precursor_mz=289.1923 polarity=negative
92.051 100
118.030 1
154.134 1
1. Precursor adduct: [M-H]-
2. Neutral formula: C17H26N2O2
3. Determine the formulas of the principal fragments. 92.051 C6H6N-
4. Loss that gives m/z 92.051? C11H19NO2
5. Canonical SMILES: C1(C)(C)CC(C)CC(CO)(NC(=O)Cc2cccnc2)C1
6. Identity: N-[1-(hydroxymethyl)-3,3,5-trimethylcyclohexyl]-2-(pyridin-3-yl)acetamide
7. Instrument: Bruker timsTOF Pro 2
8. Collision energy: 40 eV
9. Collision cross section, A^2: 170.9
